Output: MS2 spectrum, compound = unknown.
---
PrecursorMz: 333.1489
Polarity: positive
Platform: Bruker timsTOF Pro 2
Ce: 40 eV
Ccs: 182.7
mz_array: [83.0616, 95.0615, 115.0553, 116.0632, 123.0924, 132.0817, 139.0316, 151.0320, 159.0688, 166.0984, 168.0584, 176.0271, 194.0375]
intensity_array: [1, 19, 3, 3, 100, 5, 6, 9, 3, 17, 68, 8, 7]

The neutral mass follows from [M+H]+ as 333.1489 - 1.0073 = 332.1416 Da.
Accurate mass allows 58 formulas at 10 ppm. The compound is C17H21ClN4O (+3.7 ppm, 9 rings plus double bonds).
Observed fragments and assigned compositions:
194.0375 C10H9ClNO+, loss of C7H13N3
176.0271 C10H7ClN+, loss of C7H15N3O
168.0584 C9H11ClN+, loss of C8H11N3O
166.0984 C8H12N3O+, loss of C9H10ClN
151.0320 C9H8Cl+, loss of C8H14N4O
139.0316 C8H8Cl+, loss of C9H14N4O
132.0817 C9H10N+, loss of C8H12ClN3O
123.0924 C7H11N2+, loss of C10H11ClN2O
95.0615 C5H7N2+, loss of C12H15ClN2O
Pretty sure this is 5-chloro-N-[1-(5-methyl-1H-pyrazol-3-yl)propan-2-yl]-1,2,3,4-tetrahydroisoquinoline-2-carboxamide, C17H21ClN4O, SMILES Cc1cc(CC(C)NC(=O)N2CCc3c(Cl)cccc3C2)n[nH]1.
